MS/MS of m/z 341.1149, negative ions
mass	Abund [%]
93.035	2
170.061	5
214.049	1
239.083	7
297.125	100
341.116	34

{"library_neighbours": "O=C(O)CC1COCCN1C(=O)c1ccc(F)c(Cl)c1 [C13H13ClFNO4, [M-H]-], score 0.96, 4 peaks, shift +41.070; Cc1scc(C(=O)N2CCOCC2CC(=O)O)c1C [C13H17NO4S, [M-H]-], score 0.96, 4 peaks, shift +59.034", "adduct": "[M-H]-", "neutral_mass": "342.1216", "formula": "C18H18N2O5", "fragments": "297.125 C17H17N2O3-; 239.083 C14H11N2O2-; 170.061 C11H8NO-", "smiles": "c1(C(=O)N2CCOCC2CC(=O)O)ccc(Oc2ccccc2)nc1", "name": "2-[4-(6-phenoxypyridine-3-carbonyl)morpholin-3-yl]acetic acid", "instrument": "Bruker timsTOF Pro 2", "collision_energy": "20 eV", "ccs": "184.4"}
